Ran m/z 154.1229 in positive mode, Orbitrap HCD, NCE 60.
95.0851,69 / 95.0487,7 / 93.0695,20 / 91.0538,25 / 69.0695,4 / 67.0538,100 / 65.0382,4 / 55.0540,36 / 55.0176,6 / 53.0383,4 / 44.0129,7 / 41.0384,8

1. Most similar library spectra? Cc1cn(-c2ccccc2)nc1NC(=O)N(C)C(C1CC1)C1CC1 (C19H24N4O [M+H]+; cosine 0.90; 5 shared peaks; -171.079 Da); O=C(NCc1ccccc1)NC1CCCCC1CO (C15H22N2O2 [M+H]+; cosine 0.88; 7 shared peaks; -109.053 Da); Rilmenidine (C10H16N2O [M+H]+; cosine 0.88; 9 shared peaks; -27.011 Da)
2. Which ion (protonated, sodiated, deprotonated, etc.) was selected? [M+H-H2O]+
3. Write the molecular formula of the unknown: C9H17NO2
4. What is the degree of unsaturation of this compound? 2
5. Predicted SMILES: NC1CCCCC1CCC(=O)O
6. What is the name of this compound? 3-(2-aminocyclohexyl)propanoic acid
